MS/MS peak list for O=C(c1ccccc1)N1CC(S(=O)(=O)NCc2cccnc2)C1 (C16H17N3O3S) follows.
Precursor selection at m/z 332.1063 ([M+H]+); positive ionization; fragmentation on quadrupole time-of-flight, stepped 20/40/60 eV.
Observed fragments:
77.0389 44 C6H5+
79.0421 2 C5H5N+
92.0497 9 C6H6N+
105.0338 100 C7H5O+
107.0608 4 C6H7N2+
332.1069 51 C16H18N3O3S+
CCS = 172.7
